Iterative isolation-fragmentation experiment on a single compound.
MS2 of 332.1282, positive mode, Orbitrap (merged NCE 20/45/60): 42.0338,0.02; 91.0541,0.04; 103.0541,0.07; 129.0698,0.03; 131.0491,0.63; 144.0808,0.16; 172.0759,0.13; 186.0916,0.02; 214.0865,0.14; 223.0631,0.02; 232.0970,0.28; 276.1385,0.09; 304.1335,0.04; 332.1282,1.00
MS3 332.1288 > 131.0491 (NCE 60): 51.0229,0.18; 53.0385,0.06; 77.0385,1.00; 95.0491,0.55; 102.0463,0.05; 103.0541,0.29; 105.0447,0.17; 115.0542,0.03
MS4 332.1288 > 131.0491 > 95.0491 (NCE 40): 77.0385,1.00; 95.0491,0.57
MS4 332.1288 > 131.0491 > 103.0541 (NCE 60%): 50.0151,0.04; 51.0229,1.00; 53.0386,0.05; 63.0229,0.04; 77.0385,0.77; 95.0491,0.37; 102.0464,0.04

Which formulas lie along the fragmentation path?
C21H18NO3+ -(C12H11NO2)-> C9H7O+ -(C3)-> C6H7O+
C21H18NO3+ -(C12H11NO2)-> C9H7O+ -(CO)-> C8H7+
What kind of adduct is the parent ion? [M+H]+
Neutral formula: C21H17NO3
Tentative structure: O=C1CC(c2ccccc2)Cc2[nH]c(=O)c(-c3ccccc3)c(O)c21
